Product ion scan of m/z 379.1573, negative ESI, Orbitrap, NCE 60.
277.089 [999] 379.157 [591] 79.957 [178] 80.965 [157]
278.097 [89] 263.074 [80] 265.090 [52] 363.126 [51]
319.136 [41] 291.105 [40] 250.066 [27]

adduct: [M-H]-
formula: C20H28O5S
fragments: 363.126 C19H23O5S-, 319.136 C18H23O3S-, 278.097 C15H18O3S-, 277.089 C15H17O3S-, 265.090 C14H17O3S-, 263.074 C14H15O3S-, 80.965 HO3S-, 79.957 O3S-
diagnostic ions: 79.957 = SO3 radical anion
groups: carboxylic acid, sulfonic acid, benzene ring
name: Ecabet
smiles: CC(C)c1cc2c(cc1S(=O)(=O)O)C1(C)CCCC(C)(C(=O)O)C1CC2
